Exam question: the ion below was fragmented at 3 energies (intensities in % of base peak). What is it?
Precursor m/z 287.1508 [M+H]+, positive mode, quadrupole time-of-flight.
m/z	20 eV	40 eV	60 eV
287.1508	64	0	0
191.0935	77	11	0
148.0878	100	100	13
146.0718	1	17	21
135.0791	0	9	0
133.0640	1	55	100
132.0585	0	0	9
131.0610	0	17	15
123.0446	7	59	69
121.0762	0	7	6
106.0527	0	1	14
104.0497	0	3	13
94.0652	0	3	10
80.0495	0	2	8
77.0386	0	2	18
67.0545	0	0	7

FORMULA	C15H18N4O2
SMILES	Cc1cc(C)c(C(=O)N2CCCC2c2ccc(N)nn2)o1
NAME	6-[1-(3,5-dimethylfuran-2-carbonyl)pyrrolidin-2-yl]pyridazin-3-amine
